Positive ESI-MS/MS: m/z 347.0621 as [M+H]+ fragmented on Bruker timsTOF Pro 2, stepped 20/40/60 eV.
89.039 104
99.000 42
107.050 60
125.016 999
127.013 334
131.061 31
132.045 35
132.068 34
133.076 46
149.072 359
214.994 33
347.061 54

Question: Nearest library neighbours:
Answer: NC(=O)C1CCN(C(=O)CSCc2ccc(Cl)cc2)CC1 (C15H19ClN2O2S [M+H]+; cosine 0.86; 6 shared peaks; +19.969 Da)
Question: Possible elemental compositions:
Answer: C17H15ClN2O2S (+1.6 ppm), C15H14N4O2S2 (-2.9 ppm), C22H12ClFO (-3.6 ppm), C10H12ClFN8OS (+6.0 ppm), C14H19ClN2O2S2 (-8.2 ppm); 121 CHNOPSFCl formulas within 10 ppm
Question: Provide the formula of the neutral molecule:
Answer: C17H15ClN2O2S
Question: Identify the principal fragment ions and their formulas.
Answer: 133.076 C8H9N2+, 132.068 C8H8N2+, 131.061 C8H7N2+, 125.016 C7H6Cl+, 89.039 C7H5+
Question: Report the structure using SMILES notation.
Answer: Cc1ccccc1-c1noc(CS(=O)Cc2cccc(Cl)c2)n1
Question: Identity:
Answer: 5-{[(3-chlorophenyl)methanesulfinyl]methyl}-3-(2-methylphenyl)-1,2,4-oxadiazole
